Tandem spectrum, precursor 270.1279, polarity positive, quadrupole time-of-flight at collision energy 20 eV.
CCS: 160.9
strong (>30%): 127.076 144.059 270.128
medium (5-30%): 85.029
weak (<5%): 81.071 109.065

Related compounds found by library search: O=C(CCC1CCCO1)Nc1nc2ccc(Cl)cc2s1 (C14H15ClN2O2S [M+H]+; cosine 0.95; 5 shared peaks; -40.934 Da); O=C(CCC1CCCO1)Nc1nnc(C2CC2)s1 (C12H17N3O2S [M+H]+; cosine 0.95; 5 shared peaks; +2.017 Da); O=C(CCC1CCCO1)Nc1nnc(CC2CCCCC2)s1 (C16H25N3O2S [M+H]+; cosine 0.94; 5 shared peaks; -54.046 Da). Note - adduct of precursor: [M+H]+. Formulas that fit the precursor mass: C12H16F5N (+1.2 ppm), C12H19N3O2S (+3.1 ppm), C14H20ClNO2 (+8.8 ppm); 19 CHNOPSFCl formulas within 10 ppm. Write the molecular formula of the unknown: C12H19N3O2S. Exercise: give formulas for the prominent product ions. 144.059 C5H10N3S+, 127.076 C7H11O2+, 85.029 C4H5O2+, 81.071 C6H9+. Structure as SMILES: CC(C)c1nnc(NC(=O)CCC2CCCO2)s1. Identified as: 3-(oxolan-2-yl)-N-[5-(propan-2-yl)-1,3,4-thiadiazol-2-yl]propanamide.
